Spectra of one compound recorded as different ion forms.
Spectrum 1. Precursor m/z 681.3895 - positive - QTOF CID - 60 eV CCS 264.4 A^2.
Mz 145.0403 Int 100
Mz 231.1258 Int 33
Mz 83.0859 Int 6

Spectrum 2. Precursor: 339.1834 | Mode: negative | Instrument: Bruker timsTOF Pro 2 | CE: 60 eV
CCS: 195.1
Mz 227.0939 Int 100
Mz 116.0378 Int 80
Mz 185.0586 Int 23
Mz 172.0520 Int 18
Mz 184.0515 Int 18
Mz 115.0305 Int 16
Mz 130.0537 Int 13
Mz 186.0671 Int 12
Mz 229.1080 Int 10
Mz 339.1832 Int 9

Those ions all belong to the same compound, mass 340.1911 from 681.3895 as [2M+H]+; 340.1907 from 339.1834 as [M-H]-.
formula	C19H24N4O2
fragments	from the [M-H]- precursor, 227.0939 C12H11N4O-, 184.0515 C10H6N3O-, 172.0520 C9H6N3O-, 116.0378 C7H4N2-, 115.0305 C7H3N2-
smiles	O=C(c1ccc2[nH]cnc2c1)N1CCN(C(=O)C2CCCCC2)CC1
name	5-(4-cyclohexanecarbonylpiperazine-1-carbonyl)-1H-1,3-benzodiazole
